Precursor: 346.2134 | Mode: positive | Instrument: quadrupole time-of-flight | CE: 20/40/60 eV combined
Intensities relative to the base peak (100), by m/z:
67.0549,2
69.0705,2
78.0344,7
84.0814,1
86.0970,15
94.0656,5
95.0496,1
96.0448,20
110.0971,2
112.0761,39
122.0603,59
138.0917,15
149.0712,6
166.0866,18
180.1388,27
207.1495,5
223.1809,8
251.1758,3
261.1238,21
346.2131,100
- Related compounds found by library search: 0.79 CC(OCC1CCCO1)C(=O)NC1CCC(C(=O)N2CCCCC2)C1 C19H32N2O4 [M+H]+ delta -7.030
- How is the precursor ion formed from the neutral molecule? [M+H]+
- Formulas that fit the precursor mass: C19H27N3O3 (+2.6 ppm), C13H28N7O2P (+5.5 ppm), C19H30ClF2N (+7.6 ppm); 27 CHNOPSFCl formulas within 10 ppm
- Provide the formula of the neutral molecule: C19H27N3O3
- Write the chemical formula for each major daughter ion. 261.1238 C14H17N2O3+, 180.1388 C11H18NO+, 122.0603 C7H8NO+, 112.0761 C6H10NO+, 96.0448 C5H6NO+
- What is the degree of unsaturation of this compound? 8
- Functional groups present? amide, pyridine, piperidine
- Suggested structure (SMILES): CC(Oc1cccnc1)C(=O)NC1CCC(C(=O)N2CCCCC2)C1
- Molecule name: N-[(1S,3R)-3-(piperidine-1-carbonyl)cyclopentyl]-2-(pyridin-3-yloxy)propanamide
